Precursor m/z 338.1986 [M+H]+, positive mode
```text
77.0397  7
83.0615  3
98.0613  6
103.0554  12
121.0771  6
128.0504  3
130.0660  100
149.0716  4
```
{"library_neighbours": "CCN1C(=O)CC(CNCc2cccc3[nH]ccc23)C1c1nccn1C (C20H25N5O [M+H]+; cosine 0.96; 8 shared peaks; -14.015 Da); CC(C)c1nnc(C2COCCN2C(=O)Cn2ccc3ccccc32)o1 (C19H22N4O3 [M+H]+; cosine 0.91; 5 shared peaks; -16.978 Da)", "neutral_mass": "337.1903", "formula": "C19H23N5O", "fragments": "130.0660 C9H8N+, 98.0613 C5H8NO+, 77.0397 C6H5+", "diagnostic_ions": "77.0397 = phenyl", "rdbe": "11", "groups": "lactam, secondary amine, benzene ring, indole, imidazole", "smiles": "CN1C(=O)CC(CNCc2cccc3cc[nH]c23)C1c1nccn1C", "name": "(4S,5R)-4-({[(1H-indol-7-yl)methyl]amino}methyl)-1-methyl-5-(1-methyl-1H-imidazol-2-yl)pyrrolidin-2-one", "instrument": "Bruker timsTOF Pro 2", "collision_energy": "60 eV", "ccs": "175.4"}
